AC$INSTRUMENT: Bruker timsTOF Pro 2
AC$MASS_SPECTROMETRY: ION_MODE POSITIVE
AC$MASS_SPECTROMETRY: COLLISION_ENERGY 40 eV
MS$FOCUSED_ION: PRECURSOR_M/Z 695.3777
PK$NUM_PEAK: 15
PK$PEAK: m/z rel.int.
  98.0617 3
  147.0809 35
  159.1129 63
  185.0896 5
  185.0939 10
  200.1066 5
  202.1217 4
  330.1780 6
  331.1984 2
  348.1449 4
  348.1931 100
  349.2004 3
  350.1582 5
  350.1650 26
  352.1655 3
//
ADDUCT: [2M+H]+
NEUTRAL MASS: 347.1845
FORMULA: C18H25N3O4
PRECURSOR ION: C36H51N6O8+
SMILES: CNC(=O)CC1CN(C(=O)NCc2ccc3c(c2)CCOC3)CC1O
